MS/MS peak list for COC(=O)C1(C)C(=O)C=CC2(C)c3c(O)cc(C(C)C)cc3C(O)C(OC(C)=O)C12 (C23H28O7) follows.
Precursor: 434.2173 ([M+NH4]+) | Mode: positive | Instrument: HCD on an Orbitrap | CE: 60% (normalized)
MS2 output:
major (over 30%) | 209.0967 [C15H13O+] 212.0838 [C14H12O2+] 226.0995 [C15H14O2+] 227.1072 [C15H15O2+]
moderate (5 to 30%) | 181.1016 [C14H13+] 191.0859 [C15H11+] 199.1122 [C14H15O+] 213.0914 [C14H13O2+] 219.0813 [C16H11O+] 237.0916 [C16H13O2+] 240.0788 251.1434 [C18H19O+] 254.0940 [C16H14O3+] 255.1021 [C16H15O3+] 265.1226 [C18H17O2+] 269.1541 [C18H21O2+]
